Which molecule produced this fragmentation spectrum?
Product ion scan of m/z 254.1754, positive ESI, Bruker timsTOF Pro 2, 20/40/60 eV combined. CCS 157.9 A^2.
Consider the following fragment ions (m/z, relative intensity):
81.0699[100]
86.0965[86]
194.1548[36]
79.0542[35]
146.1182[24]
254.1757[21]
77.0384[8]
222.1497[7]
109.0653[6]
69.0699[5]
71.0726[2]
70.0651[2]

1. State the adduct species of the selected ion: [M+H]+
2. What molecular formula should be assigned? C14H23NO3
3. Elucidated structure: COC(=O)C(NC(=O)C1CC=CCC1)C(C)(C)C
